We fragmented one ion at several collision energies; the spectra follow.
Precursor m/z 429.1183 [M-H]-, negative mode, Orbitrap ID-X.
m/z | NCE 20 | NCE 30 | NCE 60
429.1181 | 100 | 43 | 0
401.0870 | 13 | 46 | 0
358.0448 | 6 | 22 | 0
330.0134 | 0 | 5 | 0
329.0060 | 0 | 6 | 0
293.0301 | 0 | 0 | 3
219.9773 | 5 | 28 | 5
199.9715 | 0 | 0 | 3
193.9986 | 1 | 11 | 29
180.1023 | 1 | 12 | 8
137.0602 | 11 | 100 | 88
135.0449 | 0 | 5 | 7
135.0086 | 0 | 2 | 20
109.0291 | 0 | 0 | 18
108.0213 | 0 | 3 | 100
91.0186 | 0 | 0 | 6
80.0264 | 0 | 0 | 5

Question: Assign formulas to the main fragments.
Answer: 401.0870 C18H17ClF3N2O3-; 219.9773 C8H2ClF3NO-; 193.9986 C7H4ClF3N-; 180.1023 C10H14NO2-; 137.0602 C8H9O2-
Question: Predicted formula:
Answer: C20H22ClF3N2O3
Question: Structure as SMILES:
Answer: CN(C)CCOc1cccc(OCC)c1C(=O)Nc1ccc(Cl)c(C(F)(F)F)c1
